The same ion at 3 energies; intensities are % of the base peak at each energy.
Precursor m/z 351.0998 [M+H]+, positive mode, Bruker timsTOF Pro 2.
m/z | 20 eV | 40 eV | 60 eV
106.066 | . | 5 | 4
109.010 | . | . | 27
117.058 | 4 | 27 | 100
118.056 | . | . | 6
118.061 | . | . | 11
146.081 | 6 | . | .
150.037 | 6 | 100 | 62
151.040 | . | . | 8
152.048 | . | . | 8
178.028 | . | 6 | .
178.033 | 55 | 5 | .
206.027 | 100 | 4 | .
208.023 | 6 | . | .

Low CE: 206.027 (C10H8NO2S+) most intense. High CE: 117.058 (C8H7N+) most intense.
{"fragments": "206.027 C10H8NO2S+, 178.033 C9H8NOS+, 150.037 C8H8NS+, 117.058 C8H7N+, 109.010 C6H5S+", "formula": "C16H18N2O5S", "smiles": "S1CC(=O)N(CC(=O)N2CCOC(CC(=O)O)C2)c2ccccc21"}
